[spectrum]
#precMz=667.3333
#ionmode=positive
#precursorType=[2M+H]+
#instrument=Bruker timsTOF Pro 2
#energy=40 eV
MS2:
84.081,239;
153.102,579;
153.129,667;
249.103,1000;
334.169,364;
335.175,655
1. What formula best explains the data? C16H23N5OS
2. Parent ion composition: C32H47N10O2S2+
3. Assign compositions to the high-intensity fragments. 334.169 C16H24N5OS+, 84.081 C5H10N+
4. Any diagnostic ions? 84.081 = tetrahydropyridinium (piperidine type)
5. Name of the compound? 5-methyl-1-(piperidin-4-yl)-N-[1-(thiophen-2-yl)propyl]-1H-1,2,3-triazole-4-carboxamide
6. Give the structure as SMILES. CCC(NC(=O)c1nnn(C2CCNCC2)c1C)c1cccs1
